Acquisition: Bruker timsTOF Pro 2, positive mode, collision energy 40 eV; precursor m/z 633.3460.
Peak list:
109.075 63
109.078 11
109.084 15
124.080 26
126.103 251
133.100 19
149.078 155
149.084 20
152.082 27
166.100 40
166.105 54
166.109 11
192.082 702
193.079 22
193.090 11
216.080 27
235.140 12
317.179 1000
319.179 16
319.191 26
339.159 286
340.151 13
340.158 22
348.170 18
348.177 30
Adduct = [2M+H]+
Formula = C17H21FN4O
Smiles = Cn1cc(CCNC(=O)N2CCCC2c2ccc(F)cc2)cn1
